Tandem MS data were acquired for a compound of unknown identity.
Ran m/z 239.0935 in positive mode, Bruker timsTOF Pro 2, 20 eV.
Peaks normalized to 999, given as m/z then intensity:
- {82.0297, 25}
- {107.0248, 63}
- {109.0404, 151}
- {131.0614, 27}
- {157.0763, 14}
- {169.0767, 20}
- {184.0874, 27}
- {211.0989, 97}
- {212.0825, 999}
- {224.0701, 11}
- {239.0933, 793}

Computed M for [M+H]+: 239.0935 - 1.0073 = 238.0862
10 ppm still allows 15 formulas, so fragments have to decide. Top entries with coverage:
C10H11FN4O2 -1.6 ppm, 100%
C5H12ClFN8 +2.0 ppm, 88%
C13H10N4O +3.2 ppm, 100%
C11H15N2O2P -3.7 ppm, 97%
C8H10F4N4 +8.7 ppm, 70%
Result: C13H10N4O (+3.2 ppm, RDBE 11). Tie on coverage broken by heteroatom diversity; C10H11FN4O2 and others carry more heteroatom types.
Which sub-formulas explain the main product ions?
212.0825 C12H10N3O+, loss of hydrogen cyanide (CHN)
211.0989 C12H11N4+, loss of carbon monoxide (CO)
109.0404 C5H5N2O+, loss of C8H6N2
107.0248 C5H3N2O+, loss of C8H8N2
Confirmed: CN(C(=O)c1cncnc1)c1ccccc1C#N (C13H10N4O).
